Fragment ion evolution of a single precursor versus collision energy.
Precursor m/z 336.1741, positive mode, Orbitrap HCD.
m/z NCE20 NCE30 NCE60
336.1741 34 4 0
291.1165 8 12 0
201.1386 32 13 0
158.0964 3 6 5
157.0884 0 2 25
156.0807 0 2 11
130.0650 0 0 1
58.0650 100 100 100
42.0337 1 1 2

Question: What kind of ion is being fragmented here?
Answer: [M+H]+
Question: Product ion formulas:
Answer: 291.1165 C15H19N2O2S+, 201.1386 C13H17N2+, 157.0884 C11H11N+, 156.0807 C11H10N+, 58.0650 C3H8N+
Question: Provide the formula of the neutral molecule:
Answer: C17H25N3O2S
Question: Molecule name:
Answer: Almotriptan
Question: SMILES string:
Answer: CN(C)CCc1c[nH]c2ccc(CS(=O)(=O)N3CCCC3)cc12
